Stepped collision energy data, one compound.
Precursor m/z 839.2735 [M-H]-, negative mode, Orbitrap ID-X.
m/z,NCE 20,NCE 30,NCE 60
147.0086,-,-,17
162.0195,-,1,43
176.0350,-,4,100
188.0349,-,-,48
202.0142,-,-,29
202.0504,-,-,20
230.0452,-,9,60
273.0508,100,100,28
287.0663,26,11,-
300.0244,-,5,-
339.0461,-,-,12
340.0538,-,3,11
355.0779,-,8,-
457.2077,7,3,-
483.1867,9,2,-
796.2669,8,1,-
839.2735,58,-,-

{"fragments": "176.0350 C9H6NO3-; 162.0195 C8H4NO3-; 147.0086 C8H3O3-", "formula": "C42H45ClN8O7S", "smiles": "Cc1sc2c(c1C)C(c1ccc(Cl)cc1)=NC(CC(=O)NCCCCCCCCNC(=O)COc1cccc3c1C(=O)N(C1CCC(=O)NC1=O)C3=O)c1nnc(C)n1-2", "name": "dBET6"}
